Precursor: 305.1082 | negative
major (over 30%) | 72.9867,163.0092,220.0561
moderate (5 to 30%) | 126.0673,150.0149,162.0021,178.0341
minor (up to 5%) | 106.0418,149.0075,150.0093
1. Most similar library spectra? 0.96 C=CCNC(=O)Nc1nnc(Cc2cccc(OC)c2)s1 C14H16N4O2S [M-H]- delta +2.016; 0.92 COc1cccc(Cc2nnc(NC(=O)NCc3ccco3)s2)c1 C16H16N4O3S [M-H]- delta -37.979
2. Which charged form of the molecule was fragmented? [M-H]-
3. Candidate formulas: C14H18N4O2S (+1.4 ppm), C12H20FN2O4P (+3.3 ppm), C13H23ClN2O2S (-4.6 ppm), C16H16F2N2O2 (-8.2 ppm); 42 CHNOPSFCl formulas within 10 ppm
4. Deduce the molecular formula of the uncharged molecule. C14H18N4O2S
5. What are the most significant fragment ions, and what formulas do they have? 220.0561 C10H10N3OS-; 163.0092 C6H3N4S-
6. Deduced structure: COc1cccc(Cc2nnc(NC(=O)NC(C)C)s2)c1
7. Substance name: 1-{5-[(3-methoxyphenyl)methyl]-1,3,4-thiadiazol-2-yl}-3-(propan-2-yl)urea
8. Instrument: Bruker timsTOF Pro 2
9. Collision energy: 40 eV
10. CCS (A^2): 191.6
